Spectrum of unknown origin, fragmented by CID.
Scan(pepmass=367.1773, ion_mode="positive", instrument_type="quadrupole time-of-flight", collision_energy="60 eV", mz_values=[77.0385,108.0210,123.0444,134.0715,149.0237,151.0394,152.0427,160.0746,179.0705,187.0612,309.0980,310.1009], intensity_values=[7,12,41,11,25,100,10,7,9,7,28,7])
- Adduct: [M+H]+
- How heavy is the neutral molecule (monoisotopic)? 366.1692
- What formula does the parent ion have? C20H23N4O3+
- Assign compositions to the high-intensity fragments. 309.0980 C16H13N4O3+; 151.0394 C8H7O3+; 123.0444 C7H7O2+
- The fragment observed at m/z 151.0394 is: C8H7O3+
- What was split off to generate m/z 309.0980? C4H10
- Notable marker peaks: 77.0385 = phenyl
- Formula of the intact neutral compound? C20H22N4O3
- Number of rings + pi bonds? 12
- Which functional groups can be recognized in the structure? amide, methoxy, benzene ring, pyridine
- Can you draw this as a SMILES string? c1cc(OCC)c(OC)cc1C(=O)Nc1ccc2nnc(C3CCC3)n2c1
